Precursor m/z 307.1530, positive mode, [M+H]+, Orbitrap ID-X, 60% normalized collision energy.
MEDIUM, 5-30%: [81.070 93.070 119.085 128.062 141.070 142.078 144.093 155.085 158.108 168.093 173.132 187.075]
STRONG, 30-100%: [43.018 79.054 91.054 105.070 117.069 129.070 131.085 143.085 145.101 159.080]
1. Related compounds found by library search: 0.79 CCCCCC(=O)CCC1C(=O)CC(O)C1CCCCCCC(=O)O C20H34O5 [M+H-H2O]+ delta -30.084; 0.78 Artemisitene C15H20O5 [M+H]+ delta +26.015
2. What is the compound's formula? C17H22O5
3. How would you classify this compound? Lipids and lipid-like molecules > Prenol lipids > Terpene lactones
4. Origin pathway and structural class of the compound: Terpenoids / Sesquiterpenoids / Eudesmane sesquiterpenoids
5. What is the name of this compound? (9a-hydroxy-3,8a-dimethyl-5-methylidene-2-oxo-4,4a,6,7,8,9-hexahydrobenzo[f][1]benzofuran-8-yl) acetate
6. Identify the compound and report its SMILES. C=C1CCC(OC(C)=O)C2(C)CC3(O)OC(=O)C(C)=C3CC12
7. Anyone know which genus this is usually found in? Smyrnium
